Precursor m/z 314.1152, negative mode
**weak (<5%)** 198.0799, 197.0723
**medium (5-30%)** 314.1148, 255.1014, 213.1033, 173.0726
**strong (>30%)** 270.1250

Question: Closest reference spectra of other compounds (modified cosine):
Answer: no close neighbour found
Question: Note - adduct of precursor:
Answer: [M-H]-
Question: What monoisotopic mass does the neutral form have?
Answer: 315.1219
Question: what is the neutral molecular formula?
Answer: C16H17N3O4
Question: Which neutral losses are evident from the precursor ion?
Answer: CO2 (carbon dioxide) to 270.1250
Question: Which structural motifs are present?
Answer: carboxylic acid, amide, methoxy, benzene ring, pyrazole
Question: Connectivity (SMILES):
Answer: COc1ccc(-c2cc(C(=O)N(CC(=O)O)C3CC3)[nH]n2)cc1
Question: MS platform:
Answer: Bruker timsTOF Pro 2
Question: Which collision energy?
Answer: 20 eV
Question: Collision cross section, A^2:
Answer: 179.2
